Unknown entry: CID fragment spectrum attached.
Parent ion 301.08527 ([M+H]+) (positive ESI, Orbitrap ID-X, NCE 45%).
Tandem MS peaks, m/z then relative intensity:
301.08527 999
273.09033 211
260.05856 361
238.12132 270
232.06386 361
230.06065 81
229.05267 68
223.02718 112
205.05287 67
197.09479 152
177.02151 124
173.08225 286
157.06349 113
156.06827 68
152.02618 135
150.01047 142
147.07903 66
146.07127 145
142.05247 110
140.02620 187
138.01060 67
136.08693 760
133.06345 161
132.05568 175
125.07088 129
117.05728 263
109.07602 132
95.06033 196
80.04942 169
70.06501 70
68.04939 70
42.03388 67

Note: [M+H]+ assumed; M = 301.08527 - 1.0073 = 300.0780 Da.
Of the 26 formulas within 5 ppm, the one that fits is C15H13ClN4O (+0.7 ppm, RDBE 11).
Reading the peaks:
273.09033 C14H14ClN4+, loss of carbon monoxide (CO)
238.12132 C14H14N4+, loss of CClO
177.02151 C9H6ClN2+, loss of C6H8N2O
173.08225 C9H9N4+, loss of C6H5ClO
157.06349 C9H7N3+, loss of C6H7ClNO
142.05247 C9H6N2+, loss of C6H8ClN2O
95.06033 C5H7N2+, loss of C10H7ClN2O
80.04942 C5H6N+, loss of C10H8ClN3O
Here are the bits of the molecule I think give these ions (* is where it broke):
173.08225 *c1nccnc1-n1nc(C)cc1C
95.06033 *n1nc(C)cc1C
What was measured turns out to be Cc1cc(C)n(-c2nccnc2Oc2ccc(Cl)cc2)n1, i.e. C15H13ClN4O.
